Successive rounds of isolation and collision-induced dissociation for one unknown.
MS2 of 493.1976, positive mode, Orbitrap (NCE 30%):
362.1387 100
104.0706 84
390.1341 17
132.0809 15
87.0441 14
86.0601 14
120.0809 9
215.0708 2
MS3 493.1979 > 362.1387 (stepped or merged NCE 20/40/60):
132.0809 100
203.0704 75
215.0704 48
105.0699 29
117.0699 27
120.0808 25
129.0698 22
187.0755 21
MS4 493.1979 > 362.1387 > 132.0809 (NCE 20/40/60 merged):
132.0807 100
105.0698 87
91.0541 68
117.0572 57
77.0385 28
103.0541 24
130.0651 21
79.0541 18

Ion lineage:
C27H29N2O7+ -(C5H9NO3)-> C22H20NO4+ -(C13H10O4)-> C9H10N+
{"adduct": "[M+H]+", "formula": "C27H28N2O7", "smiles": "O=C(O)CCCNC(=O)C(Cc1ccccc1)NC(=O)COc1ccc2c3c(c(=O)oc2c1)CCC3"}
